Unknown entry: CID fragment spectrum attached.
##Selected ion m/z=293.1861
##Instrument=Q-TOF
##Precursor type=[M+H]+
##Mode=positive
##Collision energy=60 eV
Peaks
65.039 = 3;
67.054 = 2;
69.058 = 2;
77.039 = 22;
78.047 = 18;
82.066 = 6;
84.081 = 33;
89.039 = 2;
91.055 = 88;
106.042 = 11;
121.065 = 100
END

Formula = C16H24N2O3
Smiles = COc1cccc(CN(C)C(=O)COC2CCNCC2)c1
Name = N-[(3-methoxyphenyl)methyl]-N-methyl-2-(piperidin-4-yloxy)acetamide
